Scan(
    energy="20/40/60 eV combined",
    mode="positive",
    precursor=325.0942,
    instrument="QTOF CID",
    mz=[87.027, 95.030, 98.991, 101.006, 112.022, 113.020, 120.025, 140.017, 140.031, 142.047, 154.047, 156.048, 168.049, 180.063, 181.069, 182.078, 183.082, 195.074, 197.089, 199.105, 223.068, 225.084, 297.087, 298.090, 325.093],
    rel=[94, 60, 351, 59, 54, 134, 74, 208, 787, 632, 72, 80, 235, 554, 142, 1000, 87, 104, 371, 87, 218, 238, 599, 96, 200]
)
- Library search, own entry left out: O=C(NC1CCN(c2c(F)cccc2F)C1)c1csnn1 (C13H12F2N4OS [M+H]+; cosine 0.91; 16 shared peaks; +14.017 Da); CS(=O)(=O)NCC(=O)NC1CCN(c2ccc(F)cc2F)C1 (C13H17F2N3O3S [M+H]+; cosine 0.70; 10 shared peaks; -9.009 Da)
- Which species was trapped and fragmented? [M+H]+
- Assigned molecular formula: C14H14F2N4OS
- Detected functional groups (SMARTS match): amide; aniline nitrogen; benzene ring; pyrrolidine; aryl fluoride
- Resolved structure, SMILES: Cc1nnsc1C(=O)NC1CCN(c2ccc(F)cc2F)C1
- Identity: N-[1-(2,4-difluorophenyl)pyrrolidin-3-yl]-4-methyl-1,2,3-thiadiazole-5-carboxamide
